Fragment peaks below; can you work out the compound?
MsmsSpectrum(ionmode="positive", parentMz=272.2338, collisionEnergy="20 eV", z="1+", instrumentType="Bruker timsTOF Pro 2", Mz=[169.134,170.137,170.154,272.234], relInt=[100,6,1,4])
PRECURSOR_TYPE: [M+H]+. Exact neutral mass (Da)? 271.2260. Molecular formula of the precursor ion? C14H30N3O2+. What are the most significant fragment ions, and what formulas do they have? 169.134 C9H17N2O+. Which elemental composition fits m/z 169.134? C9H17N2O+. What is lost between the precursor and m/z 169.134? C5H13NO. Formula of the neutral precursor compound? C14H29N3O2. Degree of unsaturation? 2. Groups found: amide; alcohol; tertiary amine; piperidine. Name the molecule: 2-[4-({[(2S)-2-hydroxybutyl](methyl)amino}methyl)piperidin-1-yl]-N-methylacetamide. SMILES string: C1(CN(C)CC(O)CC)CCN(CC(=O)NC)CC1.
